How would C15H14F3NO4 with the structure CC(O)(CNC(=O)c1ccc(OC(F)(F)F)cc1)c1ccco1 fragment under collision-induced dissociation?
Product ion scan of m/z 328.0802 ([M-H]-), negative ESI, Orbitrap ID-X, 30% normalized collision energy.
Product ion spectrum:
mz_array = np.array([84.9906,98.0246,218.0435,260.0540,328.0804])
intensity_array = np.array([9,9,2,100,3])
